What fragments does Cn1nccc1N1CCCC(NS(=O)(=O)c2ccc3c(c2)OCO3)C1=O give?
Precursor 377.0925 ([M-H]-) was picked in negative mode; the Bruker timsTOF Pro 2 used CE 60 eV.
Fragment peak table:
* 81.0321 4
* 81.0339 2
* 91.0198 68
* 93.0353 11
* 95.0147 3
* 96.0575 15
* 107.0374 3
* 108.0455 4
* 121.0296 100
* 169.9916 7
* 172.0070 6
* 184.9923 45
* 200.0027 27
CCS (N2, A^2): 185.7
